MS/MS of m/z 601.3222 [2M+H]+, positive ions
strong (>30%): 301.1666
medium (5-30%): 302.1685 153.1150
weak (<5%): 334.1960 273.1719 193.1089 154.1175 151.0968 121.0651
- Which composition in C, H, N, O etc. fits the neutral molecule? C16H20N4O2
- Fragment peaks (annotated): 301.1666 C16H21N4O2+; 153.1150 C7H13N4+; 121.0651 C8H9O+
- What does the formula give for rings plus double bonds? 9
- Can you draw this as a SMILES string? Cc1ccc(OCC(=O)N2CCC(c3nnc[nH]3)CC2)cc1
- Instrument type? Bruker timsTOF Pro 2
- Which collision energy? 40 eV
- CCS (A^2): 247.4
